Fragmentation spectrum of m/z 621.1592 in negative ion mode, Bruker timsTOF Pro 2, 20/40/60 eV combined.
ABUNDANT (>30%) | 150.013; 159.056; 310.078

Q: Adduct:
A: [2M-H]-
Q: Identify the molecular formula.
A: C15H13N5OS
Q: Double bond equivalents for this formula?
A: 12
Q: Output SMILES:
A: CC(Nc1ncnc2sccc12)c1ccc2[nH]c(=O)[nH]c2c1
